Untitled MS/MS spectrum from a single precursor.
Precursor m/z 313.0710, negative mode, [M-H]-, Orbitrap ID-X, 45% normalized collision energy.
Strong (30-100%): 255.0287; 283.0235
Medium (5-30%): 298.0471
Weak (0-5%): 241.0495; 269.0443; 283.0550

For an [M-H]- ion, the uncharged species has mass 313.0710 + 1.0073 = 314.0783 Da.
Of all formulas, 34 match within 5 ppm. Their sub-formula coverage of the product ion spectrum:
C15H16F2O3S -1.7 ppm, 99%
C9H15F5O6 -1.9 ppm, 99%
C17H14O6 -2.4 ppm, 99%
C8H16FN4O6P -2.8 ppm, 99%
C9H16ClFN4O5 -3.3 ppm, 99%
Parsimony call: C17H14O6 (-2.4 ppm, RDBE 11) beats C9H15F5O6, which covers the fragments equally but needs more heteroatom kinds.
Explained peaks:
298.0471 C16H10O6-, loss of a methyl radical (CH3)
283.0235 C15H7O6-, loss of C2H6
269.0443 C15H9O5-, loss of C2H4O
255.0287 C14H7O5-, loss of C3H6O
Structural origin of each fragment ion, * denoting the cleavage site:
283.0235 *Oc1ccc(-c2oc3cc(O)cc(O)c3c(=O)c2O*)cc1
Compound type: Phenylpropanoids and polyketides / Flavonoids
Result: Ermanin | C17H14O6 | COc1ccc(-c2oc3cc(O)cc(O)c3c(=O)c2OC)cc1
Isomers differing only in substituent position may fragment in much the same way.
